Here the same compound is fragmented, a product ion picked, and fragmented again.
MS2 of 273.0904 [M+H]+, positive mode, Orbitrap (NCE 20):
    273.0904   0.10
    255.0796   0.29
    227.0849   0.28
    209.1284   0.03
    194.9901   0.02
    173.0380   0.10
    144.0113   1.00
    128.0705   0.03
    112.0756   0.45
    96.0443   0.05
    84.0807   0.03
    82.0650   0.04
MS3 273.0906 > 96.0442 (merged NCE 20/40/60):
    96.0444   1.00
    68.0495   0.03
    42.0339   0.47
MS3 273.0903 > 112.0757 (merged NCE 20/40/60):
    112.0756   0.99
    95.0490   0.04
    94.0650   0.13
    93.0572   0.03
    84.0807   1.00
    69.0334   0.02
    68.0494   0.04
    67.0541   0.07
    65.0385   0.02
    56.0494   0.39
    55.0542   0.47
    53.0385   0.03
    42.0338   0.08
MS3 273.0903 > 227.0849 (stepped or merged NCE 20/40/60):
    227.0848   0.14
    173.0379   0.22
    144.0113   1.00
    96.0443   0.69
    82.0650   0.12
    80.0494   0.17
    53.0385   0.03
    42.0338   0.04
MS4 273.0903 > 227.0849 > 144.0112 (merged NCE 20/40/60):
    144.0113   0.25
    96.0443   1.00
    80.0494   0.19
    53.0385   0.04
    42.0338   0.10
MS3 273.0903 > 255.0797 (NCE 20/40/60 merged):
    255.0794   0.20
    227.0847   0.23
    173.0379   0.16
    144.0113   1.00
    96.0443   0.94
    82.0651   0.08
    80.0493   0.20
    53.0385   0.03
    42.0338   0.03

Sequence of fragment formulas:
C11H17N2O4S+ -(C6H11NO3S)-> C5H6NO+
C11H17N2O4S+ -(C5H7NO3S)-> C6H10NO+
C11H17N2O4S+ -(CH2O2)-> C10H15N2O2S+ -(C5H9N)-> C5H6NO2S+
C11H17N2O4S+ -(H2O)-> C11H15N2O3S+
- State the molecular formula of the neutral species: C11H16N2O4S
- Can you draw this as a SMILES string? c1cn(C)cc1S(=O)(=O)N1CCC(C(=O)O)CC1
